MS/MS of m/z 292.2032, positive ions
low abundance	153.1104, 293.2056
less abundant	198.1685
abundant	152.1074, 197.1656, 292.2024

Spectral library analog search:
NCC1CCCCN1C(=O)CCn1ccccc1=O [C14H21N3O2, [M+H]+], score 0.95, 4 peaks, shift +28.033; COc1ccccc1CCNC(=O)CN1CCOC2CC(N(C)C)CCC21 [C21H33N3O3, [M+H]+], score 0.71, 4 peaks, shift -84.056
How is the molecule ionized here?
[M+H]+
Identify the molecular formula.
C16H25N3O2
Which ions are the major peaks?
197.1656 C11H21N2O+; 152.1074 C9H14NO+
Putative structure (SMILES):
CN(C)CCC1CCCN1C(=O)CCn1ccccc1=O
MS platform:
Bruker timsTOF Pro 2
Energy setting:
20 eV
